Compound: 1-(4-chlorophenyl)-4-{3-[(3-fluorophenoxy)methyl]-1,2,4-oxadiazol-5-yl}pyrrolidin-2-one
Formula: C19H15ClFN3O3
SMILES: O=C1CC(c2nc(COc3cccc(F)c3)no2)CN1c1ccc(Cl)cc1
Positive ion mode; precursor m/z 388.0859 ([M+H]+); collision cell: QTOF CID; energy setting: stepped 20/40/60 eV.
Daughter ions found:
140.027 (999), 221.073 (867), 388.086 (634, C19H16ClFN3O3+), 249.067 (455), 167.062 (451), 194.037 (417), 95.030 (306, C6H4F+), 150.036 (304), 125.041 (179, C7H6FO+), 138.011 (147), 97.046 (125, C6H6F+)
